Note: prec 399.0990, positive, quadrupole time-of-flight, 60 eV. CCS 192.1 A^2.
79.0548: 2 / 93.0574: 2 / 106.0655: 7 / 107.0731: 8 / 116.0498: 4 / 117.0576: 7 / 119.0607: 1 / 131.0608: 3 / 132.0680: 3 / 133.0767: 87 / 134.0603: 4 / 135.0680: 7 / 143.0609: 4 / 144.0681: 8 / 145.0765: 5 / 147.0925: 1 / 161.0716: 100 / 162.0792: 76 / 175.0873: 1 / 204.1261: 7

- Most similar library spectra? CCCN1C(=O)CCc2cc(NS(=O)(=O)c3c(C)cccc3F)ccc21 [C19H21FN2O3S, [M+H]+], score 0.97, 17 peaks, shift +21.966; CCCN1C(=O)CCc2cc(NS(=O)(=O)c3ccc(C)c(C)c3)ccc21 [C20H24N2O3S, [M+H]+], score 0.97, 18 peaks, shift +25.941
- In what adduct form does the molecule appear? [M+H]+
- Calc. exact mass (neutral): 398.0912
- Formula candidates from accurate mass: C19H21F2O3PS (0.0 ppm), C18H17F3N2O3S (+1.3 ppm), C10H19ClN8O5S (+7.4 ppm); 215 CHNOPSFCl formulas within 10 ppm
- From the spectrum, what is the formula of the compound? C18H17F3N2O3S
- Formula, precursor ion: C18H18F3N2O3S+
- Substructure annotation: lactam; aniline nitrogen; sulfonamide; benzene ring; aryl fluoride
- Deduced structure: CCCN1C(=O)CCc2cc(NS(=O)(=O)c3c(F)cc(F)cc3F)ccc21
